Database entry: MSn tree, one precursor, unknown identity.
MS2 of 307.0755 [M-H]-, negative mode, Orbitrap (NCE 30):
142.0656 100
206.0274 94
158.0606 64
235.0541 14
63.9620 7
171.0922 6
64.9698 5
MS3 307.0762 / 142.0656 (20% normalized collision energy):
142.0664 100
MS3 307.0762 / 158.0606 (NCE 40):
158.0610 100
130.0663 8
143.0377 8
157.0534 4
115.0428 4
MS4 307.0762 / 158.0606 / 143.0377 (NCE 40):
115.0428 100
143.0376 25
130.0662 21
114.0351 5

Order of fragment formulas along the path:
C14H15N2O4S-, minus C4H7NO4S gives C10H8N-
FORMULA: C14H16N2O4S
SMILES: Cc1cc(S(=O)(=O)N(C)C(C)C(=O)O)c2ncccc2c1
